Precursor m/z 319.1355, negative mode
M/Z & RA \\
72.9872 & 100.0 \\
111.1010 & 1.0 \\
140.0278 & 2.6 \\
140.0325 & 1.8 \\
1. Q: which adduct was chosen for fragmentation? [M-H]-
2. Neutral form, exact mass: 320.1419
3. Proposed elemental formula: C14H20N6OS
4. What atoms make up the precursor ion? C14H19N6OS-
5. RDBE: 8
6. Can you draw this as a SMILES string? CCC(NC(=O)Nc1nnc(C2CC2)s1)c1cnn(CC)c1
7. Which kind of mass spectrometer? Bruker timsTOF Pro 2
8. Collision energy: 60 eV
9. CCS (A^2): 184.5
